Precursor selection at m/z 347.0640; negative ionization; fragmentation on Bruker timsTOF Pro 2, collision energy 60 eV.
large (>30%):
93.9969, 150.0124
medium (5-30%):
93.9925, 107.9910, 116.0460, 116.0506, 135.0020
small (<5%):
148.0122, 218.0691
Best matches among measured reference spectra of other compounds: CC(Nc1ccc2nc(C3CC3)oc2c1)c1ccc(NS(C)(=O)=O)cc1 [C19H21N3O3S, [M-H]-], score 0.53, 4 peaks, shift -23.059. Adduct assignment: [M-H]-. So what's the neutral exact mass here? 348.0715. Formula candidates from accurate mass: C15H16N4O2S2 (-0.5 ppm), C10H17FO12 (+2.5 ppm), C14H20O6S2 (+3.3 ppm), C14H21ClN2O2S2 (-5.8 ppm), C11H17F4N2O2PS (+8.1 ppm); 118 CHNOPSFCl formulas within 10 ppm. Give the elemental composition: C15H16N4O2S2. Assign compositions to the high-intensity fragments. 150.0124 C6H4N3S-, 135.0020 C6H3N2S-, 116.0506 C8H6N-, 93.9969 CH4NO2S-. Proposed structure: CNS(=O)(=O)Cc1ccccc1CNc1ncnc2ccsc12.
